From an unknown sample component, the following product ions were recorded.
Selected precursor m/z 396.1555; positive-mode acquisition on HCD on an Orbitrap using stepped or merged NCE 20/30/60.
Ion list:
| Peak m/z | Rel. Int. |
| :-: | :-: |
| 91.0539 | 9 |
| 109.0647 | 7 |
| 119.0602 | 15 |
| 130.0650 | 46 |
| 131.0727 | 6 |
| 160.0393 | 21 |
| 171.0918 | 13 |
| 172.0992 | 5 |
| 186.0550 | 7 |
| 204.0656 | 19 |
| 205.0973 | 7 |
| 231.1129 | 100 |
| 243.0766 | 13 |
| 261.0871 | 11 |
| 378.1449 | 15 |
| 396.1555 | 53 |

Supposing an [M+H]+ ion, M works out to 396.1555 - 1.0073 = 395.1482 Da.
Tolerance 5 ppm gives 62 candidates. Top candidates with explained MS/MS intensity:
C21H21N3O5 +0.3 ppm, 100%
C14H21N9O3S -1.5 ppm, 100%
C16H22ClN7O3 +2.4 ppm, 100%
Parsimony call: C21H21N3O5 (+0.3 ppm, RDBE 13) beats C14H21N9O3S, which covers the fragments equally but needs more heteroatom kinds.
Peak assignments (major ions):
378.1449 C21H20N3O4+, loss of water (H2O)
231.1129 C13H15N2O2+, loss of C8H7NO3
204.0656 C11H10NO3+, loss of C10H12N2O2
171.0918 C11H11N2+, loss of C10H11NO5
160.0393 C9H6NO2+, loss of C12H16N2O3
130.0650 C9H8N+, loss of C12H14N2O5
119.0602 C7H7N2+, loss of C14H15NO5
We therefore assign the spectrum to O=C1c2ccccc2C(=O)N1CC(O)CNc1ccc(N2CCOCC2=O)cc1, a compound of formula C21H21N3O5.
